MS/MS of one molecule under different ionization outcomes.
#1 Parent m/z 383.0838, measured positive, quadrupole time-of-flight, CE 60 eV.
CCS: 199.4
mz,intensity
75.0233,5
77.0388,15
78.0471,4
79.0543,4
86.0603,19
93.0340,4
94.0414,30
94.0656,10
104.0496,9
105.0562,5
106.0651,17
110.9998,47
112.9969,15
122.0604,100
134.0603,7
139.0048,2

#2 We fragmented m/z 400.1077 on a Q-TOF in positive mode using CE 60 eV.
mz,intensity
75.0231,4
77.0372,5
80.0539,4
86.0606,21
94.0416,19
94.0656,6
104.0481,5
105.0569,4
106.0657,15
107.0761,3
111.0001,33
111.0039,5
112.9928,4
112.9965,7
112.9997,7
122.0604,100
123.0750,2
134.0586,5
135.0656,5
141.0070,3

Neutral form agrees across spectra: 382.0765 from 383.0838 as [M+H]+, 382.0739 from 400.1077 as [M+NH4]+.
Which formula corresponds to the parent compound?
C17H19ClN2O4S
Assign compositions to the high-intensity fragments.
from the [M+NH4]+ precursor, 122.0604 C7H8NO+, 111.0001 C6H4Cl+, 106.0657 C7H8N+, 94.0656 C6H8N+, 86.0606 C4H8NO+
Elucidated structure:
c1cc(Cl)ccc1S(=O)(=O)N(C)c1ccc(OCC(=O)NCC)cc1
